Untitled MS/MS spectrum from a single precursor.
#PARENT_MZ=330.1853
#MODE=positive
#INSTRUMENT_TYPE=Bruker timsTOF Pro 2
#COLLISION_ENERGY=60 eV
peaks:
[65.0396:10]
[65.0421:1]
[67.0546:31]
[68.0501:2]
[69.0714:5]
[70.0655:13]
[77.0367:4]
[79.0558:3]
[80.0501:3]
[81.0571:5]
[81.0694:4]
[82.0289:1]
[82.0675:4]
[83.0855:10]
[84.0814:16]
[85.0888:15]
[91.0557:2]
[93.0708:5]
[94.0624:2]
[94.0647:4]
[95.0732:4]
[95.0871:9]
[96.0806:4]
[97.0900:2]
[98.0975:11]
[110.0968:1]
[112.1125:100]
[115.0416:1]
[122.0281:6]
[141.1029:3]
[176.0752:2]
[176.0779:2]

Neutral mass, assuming [M+H]+: 330.1853 - 1.0073 = 329.1780 Da.
10 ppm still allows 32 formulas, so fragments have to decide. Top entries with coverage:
C13H21F2N7O +1.4 ppm, 96%
C15H27N3O3S +2.2 ppm, 97%
C15H24FN3O4 +8.9 ppm, 97%
Coverage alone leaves C15H27N3O3S and C15H24FN3O4 tied. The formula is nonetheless C15H27N3O3S (+2.2 ppm, RDBE 4).
Sub-formulas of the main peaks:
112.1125 C7H14N+, loss of C8H14N2O3S
98.0975 C6H12N+, loss of C9H16N2O3S
85.0888 C5H11N+, loss of C10H17N2O3S
84.0814 C5H10N+, loss of C10H18N2O3S; tetrahydropyridinium (piperidine type)
83.0855 C6H11+, loss of C9H17N3O3S
70.0655 C4H8N+, loss of C11H20N2O3S
67.0546 C5H7+, loss of C10H21N3O3S
Answer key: 4-ethenyl-N-[(1-methanesulfonylpiperidin-4-yl)methyl]piperidine-1-carboxamide (C15H27N3O3S); SMILES C=CC1CCN(C(=O)NCC2CCN(S(C)(=O)=O)CC2)CC1
